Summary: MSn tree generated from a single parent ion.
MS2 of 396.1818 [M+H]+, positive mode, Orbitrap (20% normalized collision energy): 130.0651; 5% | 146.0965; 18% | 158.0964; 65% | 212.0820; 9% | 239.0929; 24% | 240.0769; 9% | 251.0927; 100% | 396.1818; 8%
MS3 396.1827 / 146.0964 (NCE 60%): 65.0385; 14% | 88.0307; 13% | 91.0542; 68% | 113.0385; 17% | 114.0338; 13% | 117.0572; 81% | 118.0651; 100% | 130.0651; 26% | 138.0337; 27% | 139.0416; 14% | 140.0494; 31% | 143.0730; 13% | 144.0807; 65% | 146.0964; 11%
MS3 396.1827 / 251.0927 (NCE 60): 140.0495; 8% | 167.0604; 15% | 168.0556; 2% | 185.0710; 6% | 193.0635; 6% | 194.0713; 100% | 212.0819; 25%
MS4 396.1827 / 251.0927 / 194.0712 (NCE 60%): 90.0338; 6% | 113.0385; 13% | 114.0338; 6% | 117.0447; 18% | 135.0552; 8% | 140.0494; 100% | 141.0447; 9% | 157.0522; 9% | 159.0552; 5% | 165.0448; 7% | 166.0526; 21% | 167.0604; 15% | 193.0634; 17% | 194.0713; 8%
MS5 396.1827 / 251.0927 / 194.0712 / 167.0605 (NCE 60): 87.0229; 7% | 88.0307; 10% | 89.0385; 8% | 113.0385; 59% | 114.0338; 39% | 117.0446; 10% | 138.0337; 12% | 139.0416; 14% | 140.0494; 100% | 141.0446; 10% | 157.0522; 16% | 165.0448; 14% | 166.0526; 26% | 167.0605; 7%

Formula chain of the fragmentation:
C24H22N5O+, minus C14H10N4O gives C10H12N+
C24H22N5O+, minus C10H11N gives C14H11N4O+, minus C2H3NO gives C12H8N3+, minus CHN gives C11H7N2+
{"formula": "C24H21N5O", "smiles": "O=C(c1cc(-c2cnc3[nH]ccc3c2)ccn1)N1CC2(CCC2)C1c1cccnc1"}
